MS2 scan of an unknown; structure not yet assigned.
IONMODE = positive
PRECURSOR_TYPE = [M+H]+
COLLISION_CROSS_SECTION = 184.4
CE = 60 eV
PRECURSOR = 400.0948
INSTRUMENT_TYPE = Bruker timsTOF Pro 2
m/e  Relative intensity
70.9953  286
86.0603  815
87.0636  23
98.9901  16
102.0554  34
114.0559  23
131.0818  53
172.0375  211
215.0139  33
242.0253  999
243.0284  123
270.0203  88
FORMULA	C17H16F3N3O3S
SMILES	NC(=O)C1CN(C(=O)Cc2csc(-c3cccc(C(F)(F)F)c3)n2)CCO1
